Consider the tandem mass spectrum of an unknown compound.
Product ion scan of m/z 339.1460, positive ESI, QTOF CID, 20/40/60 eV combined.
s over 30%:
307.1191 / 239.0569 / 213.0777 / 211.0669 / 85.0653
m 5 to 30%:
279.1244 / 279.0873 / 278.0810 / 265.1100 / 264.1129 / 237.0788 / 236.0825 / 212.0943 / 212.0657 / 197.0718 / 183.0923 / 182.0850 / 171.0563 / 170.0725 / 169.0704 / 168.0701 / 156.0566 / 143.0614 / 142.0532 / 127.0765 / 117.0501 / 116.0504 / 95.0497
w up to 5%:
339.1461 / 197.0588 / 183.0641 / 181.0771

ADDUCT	[M+H]+
FORMULA	C18H18N4O3
SMILES	c1cc(Oc2ncccn2)ccc1-c1noc(CC2(COC)CC2)n1
